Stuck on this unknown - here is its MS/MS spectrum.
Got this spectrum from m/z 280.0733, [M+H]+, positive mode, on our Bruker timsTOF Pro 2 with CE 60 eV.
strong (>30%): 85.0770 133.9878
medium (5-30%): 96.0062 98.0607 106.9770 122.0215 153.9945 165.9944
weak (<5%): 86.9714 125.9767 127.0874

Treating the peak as [M+H]+ leaves a neutral of 280.0733 - 1.0073 = 279.0660 Da.
Accurate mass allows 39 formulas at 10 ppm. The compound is C10H12F3N3OS (+2.5 ppm, 5 rings plus double bonds).
Given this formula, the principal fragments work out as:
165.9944 C5H3F3NS+, loss of C5H10N2O
153.9945 C4H3F3NS+, loss of C6H10N2O
127.0874 C6H11N2O+, loss of C4H2F3NS
98.0607 C5H8NO+, loss of C5H5F3N2S
85.0770 C4H9N2+, loss of C6H4F3NOS
Which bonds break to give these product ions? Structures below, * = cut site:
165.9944 *Cc1nc(C(F)(F)F)cs1
153.9945 *c1nc(C(F)(F)F)cs1
127.0874 *CN1CCNC(=O)CC1
98.0607 *CCNC(=O)CC*
Matched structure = 1-{[4-(trifluoromethyl)-1,3-thiazol-2-yl]methyl}-1,4-diazepan-5-one, C10H12F3N3OS, O=C1CCN(Cc2nc(C(F)(F)F)cs2)CCN1
